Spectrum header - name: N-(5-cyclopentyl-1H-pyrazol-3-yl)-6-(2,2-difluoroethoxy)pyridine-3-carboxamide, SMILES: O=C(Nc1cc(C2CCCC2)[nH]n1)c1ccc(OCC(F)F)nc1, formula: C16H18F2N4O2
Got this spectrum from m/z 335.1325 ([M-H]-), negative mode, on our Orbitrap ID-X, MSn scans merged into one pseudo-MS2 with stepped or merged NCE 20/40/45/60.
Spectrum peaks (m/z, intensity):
121.0282:6[C5H3N3O-] 134.0361:5[C6H4N3O-] 147.0438:11[C7H5N3O-] 176.0827:100[C9H10N3O-] 241.1093:17[C13H13N4O-] 254.0934:12[C14H12N3O2-] 269.1042:9[C14H13N4O2-] 335.1321:47[C16H17F2N4O2-]
